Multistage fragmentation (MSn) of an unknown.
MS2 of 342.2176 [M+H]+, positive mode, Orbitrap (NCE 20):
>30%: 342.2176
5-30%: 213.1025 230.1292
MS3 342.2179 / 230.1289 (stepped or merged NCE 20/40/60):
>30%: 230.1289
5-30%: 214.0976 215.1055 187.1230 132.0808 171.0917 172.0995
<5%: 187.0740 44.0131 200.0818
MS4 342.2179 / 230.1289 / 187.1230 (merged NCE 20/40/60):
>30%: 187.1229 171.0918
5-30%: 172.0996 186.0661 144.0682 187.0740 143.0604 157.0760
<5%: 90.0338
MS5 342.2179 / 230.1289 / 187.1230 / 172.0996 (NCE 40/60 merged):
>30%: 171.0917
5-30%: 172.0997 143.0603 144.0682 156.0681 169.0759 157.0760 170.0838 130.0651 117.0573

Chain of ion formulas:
C20H28N3O2+, minus C7H12O gives C13H16N3O+, minus CHNO gives C12H15N2+, minus CH3 gives C11H12N2+
Q: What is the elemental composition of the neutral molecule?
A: C20H27N3O2
Q: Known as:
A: 2,3-diethyl-N-[(1s,4s)-4-(hydroxymethyl)cyclohexyl]quinoxaline-6-carboxamide
Q: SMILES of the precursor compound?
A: CCc1nc2ccc(C(=O)NC3CCC(CO)CC3)cc2nc1CC
